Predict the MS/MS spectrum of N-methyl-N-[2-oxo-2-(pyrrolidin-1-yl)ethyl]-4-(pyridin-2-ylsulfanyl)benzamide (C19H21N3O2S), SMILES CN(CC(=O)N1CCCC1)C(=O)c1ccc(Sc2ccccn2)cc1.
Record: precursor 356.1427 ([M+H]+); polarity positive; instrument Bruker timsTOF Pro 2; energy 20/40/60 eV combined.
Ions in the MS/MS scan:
mz,intensity,formula
115.0546,28,
154.0656,34,
185.0306,29,C11H7NS+
186.0380,467,C11H8NS+
188.0336,29,
214.0328,999,C12H8NOS+
216.0306,60,
285.0697,471,C15H13N2O2S+
287.0679,34,
CCS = 178.1
